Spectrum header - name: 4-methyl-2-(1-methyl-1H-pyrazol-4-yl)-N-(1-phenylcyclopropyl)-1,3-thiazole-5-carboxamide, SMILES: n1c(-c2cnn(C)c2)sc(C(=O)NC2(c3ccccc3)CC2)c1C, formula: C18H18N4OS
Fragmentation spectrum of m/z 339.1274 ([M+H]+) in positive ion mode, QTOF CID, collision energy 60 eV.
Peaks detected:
# m/z;intensité [%];attribution
108.056;55;
112.022;50;
115.054;20;C9H7+
124.022;12;
125.017;100;C5H5N2S+
138.025;19;
139.032;23;
165.036;14;
CCS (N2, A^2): 185.3
